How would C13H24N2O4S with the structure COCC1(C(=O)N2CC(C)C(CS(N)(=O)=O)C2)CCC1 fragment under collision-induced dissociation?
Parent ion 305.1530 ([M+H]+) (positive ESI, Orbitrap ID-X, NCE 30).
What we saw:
strong (>30%): 67.054 99.080
medium (5-30%): 69.070 95.049 179.085 305.153
weak (<5%): 45.033 162.058 273.127
